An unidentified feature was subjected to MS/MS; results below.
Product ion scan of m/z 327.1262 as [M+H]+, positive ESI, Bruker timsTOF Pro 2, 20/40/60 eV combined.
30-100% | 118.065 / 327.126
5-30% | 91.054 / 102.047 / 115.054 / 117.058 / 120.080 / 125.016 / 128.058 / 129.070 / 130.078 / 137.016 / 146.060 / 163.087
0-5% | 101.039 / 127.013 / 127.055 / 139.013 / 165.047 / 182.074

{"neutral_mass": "326.1186", "precursor_ion": "C19H20ClN2O+", "fragments": "146.060 C9H8NO+, 130.078 C10H10+, 129.070 C10H9+, 118.065 C8H8N+, 117.058 C8H7N+", "diagnostic_ions": "125.016 = chlorobenzyl", "formula": "C19H19ClN2O", "rdbe": "11", "smiles": "O=C(NCC1(c2cccc(Cl)c2)CC1)C1CC1c1cccnc1"}
